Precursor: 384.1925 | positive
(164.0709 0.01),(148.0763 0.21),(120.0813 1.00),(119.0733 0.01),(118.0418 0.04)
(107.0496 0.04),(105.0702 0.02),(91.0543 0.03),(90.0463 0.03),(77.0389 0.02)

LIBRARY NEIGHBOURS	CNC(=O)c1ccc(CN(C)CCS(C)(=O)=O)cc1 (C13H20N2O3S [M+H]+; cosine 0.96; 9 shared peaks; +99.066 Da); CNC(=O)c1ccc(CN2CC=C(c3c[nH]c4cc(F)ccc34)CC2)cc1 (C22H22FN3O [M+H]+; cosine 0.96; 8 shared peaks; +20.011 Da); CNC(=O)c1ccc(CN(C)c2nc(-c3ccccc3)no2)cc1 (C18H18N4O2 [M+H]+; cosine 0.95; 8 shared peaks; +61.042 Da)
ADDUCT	[M+H]+
FORMULA	C21H25N3O4
PRECURSOR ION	C21H26N3O4+
FRAGMENTS	148.0763 C9H10NO+; 120.0813 C8H10N+; 107.0496 C7H7O+; 91.0543 C7H7+
GROUPS	amide, tertiary amine, benzene ring
SMILES	CNC(=O)c1ccc(CN(C)C(C)C(=O)Nc2ccc3c(c2)OCCO3)cc1
INSTRUMENT	Bruker timsTOF Pro 2
COLLISION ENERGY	60 eV
CCS	200.7
